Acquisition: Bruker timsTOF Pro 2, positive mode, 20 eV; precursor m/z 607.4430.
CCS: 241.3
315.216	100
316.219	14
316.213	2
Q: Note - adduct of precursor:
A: [2M+Na]+
Q: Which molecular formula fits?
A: C16H28N4O
